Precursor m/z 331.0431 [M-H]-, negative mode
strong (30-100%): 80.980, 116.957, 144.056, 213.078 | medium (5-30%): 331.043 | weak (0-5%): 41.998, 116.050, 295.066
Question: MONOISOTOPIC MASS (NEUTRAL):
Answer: 332.0499
Question: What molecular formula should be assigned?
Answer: C15H13ClN4OS
Question: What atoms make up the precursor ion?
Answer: C15H12ClN4OS-
Question: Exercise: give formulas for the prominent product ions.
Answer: 213.078 C11H9N4O-; 144.056 C8H6N3-; 116.957 C4H2ClS-; 80.980 C4HS-; 41.998 CNO-
Question: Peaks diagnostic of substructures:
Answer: 41.998 = cyanate
Question: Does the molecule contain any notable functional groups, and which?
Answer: amide; pyridine; thiophene; pyrazole; aryl chloride
Question: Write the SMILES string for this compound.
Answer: O=C(NCCn1ccc(-c2ccncc2)n1)c1ccc(Cl)s1
Question: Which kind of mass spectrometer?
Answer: Orbitrap ID-X
Question: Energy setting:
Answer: NCE 20/30/60 merged
